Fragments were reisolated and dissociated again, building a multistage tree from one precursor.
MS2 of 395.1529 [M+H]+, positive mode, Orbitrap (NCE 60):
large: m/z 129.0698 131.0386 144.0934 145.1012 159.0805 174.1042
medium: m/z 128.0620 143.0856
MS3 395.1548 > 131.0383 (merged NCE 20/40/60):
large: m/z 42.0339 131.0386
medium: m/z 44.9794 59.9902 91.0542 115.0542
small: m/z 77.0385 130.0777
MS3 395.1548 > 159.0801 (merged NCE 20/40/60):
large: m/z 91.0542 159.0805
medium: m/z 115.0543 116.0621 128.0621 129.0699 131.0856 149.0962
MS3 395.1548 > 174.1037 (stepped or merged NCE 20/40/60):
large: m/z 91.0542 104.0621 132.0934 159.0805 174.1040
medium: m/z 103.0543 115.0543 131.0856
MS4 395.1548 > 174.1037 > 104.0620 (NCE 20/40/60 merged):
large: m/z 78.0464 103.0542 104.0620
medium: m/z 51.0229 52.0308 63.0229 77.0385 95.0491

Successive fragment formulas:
C21H23N4O2S+ -(C18H16O2)-> C3H7N4S+
C21H23N4O2S+ -(C10H12N4OS)-> C11H11O+
C21H23N4O2S+ -(C9H9N4OS)-> C12H14O+ -(C4H6O)-> C8H8+
Q: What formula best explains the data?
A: C21H22N4O2S
Q: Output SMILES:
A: Nn1c(COc2ccccc2)nnc1SCC(=O)c1ccc2c(c1)CCCC2
